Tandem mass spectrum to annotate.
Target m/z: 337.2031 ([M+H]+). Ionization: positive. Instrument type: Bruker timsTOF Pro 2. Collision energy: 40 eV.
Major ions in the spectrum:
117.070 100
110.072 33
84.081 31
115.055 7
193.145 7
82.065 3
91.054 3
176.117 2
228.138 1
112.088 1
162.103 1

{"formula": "C20H24N4O", "smiles": "CN(c1cccnn1)C1CCN(C(=O)C2CCc3ccccc32)CC1"}
